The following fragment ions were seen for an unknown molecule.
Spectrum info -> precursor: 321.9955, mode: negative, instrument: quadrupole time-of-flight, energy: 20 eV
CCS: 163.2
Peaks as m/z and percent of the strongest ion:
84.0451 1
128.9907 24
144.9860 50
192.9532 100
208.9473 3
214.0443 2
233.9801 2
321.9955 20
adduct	[M-H]-
formula	C11H11ClFNO5S
smiles	O=C(O)C1COCCN1S(=O)(=O)c1cc(F)cc(Cl)c1
name	4-(3-chloro-5-fluorobenzenesulfonyl)morpholine-3-carboxylic acid
